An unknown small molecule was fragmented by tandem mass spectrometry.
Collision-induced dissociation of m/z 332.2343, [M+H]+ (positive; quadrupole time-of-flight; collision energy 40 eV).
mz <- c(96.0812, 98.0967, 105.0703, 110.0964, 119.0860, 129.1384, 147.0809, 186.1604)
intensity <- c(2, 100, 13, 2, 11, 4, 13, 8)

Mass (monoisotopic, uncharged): 331.2260. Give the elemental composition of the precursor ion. C19H30N3O2+. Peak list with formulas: 147.0809 C10H11O+, 105.0703 C8H9+, 98.0967 C6H12N+. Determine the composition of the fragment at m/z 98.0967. C6H12N+. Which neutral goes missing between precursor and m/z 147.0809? C9H19N3O. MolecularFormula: C19H29N3O2. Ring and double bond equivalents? 7. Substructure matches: amide, secondary amine, benzene ring, piperidine. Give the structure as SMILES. C1CN(C(=O)CNC(=O)CCc2ccc(C)cc2)CCC1CNC.
